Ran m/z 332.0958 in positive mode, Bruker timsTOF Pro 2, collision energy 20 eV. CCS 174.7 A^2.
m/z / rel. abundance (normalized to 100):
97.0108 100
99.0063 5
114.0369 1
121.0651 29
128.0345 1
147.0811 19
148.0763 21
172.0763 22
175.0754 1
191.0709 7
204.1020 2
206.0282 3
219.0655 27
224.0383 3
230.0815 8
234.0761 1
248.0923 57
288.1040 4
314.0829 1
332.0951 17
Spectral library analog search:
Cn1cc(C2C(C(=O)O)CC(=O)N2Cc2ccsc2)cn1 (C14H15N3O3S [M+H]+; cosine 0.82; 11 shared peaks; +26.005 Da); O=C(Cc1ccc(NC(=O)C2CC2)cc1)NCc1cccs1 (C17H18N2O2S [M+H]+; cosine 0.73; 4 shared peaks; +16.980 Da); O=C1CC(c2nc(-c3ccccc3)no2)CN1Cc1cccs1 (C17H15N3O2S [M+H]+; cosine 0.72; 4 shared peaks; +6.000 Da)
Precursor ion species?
[M+H]+
Empirical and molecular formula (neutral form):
C17H17NO4S
Q: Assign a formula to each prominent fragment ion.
248.0923 C13H14NO4+, 121.0651 C8H9O+, 97.0108 C5H5S+
Connectivity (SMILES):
c1cc(C2C(C(=O)O)CC(=O)N2Cc2ccsc2)ccc1OC
